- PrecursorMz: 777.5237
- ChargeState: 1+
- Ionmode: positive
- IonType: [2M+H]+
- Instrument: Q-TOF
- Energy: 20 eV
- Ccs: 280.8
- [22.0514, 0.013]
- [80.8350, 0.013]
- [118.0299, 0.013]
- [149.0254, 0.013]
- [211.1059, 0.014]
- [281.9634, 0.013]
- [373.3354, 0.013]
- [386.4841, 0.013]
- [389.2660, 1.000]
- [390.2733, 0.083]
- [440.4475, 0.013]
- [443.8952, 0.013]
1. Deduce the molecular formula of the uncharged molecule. C20H32N6O2
2. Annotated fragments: 389.2660 C20H33N6O2+
3. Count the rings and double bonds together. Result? 8
4. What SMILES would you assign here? O=C(NC1CCCCNC1)N1CCC(c2nccc(N3CCOCC3)n2)CC1
